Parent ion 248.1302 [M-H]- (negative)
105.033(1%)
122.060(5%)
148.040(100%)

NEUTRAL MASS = 249.1365
CANDIDATE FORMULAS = C14H19NO3 (+3.9 ppm), C12H21F2NS (+4.8 ppm), C12H16FN5 (-6.0 ppm), C11H23NO3S (-9.6 ppm); 8 CHNOPSFCl formulas within 10 ppm
FORMULA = C14H19NO3
NAME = N-[4-methyl-3-(oxolan-3-yloxy)phenyl]propanamide
SMILES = CCC(=O)Nc1ccc(C)c(OC2CCOC2)c1
INSTRUMENT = Bruker timsTOF Pro 2
COLLISION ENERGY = 40 eV
CCS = 164.0
